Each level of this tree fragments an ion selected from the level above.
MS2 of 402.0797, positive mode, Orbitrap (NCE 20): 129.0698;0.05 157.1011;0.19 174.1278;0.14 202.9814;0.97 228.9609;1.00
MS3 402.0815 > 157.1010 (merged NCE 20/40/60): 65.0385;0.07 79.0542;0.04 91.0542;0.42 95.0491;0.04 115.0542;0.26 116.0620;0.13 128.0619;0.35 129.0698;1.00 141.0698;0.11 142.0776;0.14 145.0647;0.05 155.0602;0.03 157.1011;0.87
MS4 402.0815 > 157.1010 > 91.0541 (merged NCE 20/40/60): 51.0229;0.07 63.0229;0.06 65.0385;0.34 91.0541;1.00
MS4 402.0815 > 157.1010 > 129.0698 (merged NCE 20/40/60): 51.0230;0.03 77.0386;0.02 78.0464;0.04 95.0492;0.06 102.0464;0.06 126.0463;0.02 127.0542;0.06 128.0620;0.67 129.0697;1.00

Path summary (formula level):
C19H21BrN3O2+ -(C7H8BrN3O2)-> C12H13+ -(C5H6)-> C7H7+
C19H21BrN3O2+ -(C7H8BrN3O2)-> C12H13+ -(C2H4)-> C10H9+
Precursor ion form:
[M+H]+
What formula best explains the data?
C19H20BrN3O2
Proposed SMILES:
Cn1cc(Br)cc(NC(=O)N2CC3(CCC3)C2c2ccccc2)c1=O
